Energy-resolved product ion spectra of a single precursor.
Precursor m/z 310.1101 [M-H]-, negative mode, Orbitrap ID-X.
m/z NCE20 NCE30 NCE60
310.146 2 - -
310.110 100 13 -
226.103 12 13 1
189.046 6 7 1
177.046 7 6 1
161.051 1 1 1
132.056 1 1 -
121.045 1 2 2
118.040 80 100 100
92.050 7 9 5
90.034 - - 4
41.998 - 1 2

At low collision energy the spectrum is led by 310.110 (C16H13FN5O-); at high energy, 118.040 (C6H4N3-) takes over.
fragments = 118.040 C6H4N3-
formula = C16H14FN5O
smiles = CC(=NNC(=O)Cn1nc2ccccc2n1)c1ccc(F)cc1
